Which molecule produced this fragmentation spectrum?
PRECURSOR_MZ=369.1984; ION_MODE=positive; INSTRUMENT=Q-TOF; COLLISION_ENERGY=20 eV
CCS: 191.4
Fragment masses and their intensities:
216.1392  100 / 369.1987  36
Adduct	[M+H]+
Neutral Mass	368.1900
Precursor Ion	C22H26FN2O2+
Formula	C22H25FN2O2
Rdbe	11
Smiles	CC(C(=O)NCc1ccc(F)cc1)N1CC2(CCOCC2)c2ccccc21
